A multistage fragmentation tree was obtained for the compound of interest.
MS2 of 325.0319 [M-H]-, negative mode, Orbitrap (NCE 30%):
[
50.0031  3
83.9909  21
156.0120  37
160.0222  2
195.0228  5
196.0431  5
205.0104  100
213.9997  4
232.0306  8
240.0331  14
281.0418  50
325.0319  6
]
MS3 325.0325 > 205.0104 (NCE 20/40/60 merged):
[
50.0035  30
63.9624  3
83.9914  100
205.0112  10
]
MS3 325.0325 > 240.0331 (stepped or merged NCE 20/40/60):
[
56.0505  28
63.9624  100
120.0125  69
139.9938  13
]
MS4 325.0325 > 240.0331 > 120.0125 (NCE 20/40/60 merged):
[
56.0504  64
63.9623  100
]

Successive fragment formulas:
C13H13N2O4S2- -(C7H4O2)-> C6H9N2O2S2-
C13H13N2O4S2- -(C3H3NS)-> C10H10NO4S- -(C7H4O2)-> C3H6NO2S-
Provide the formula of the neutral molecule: C13H14N2O4S2. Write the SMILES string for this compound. CC(C)(NS(=O)(=O)c1cccc(C(=O)O)c1)c1nccs1.
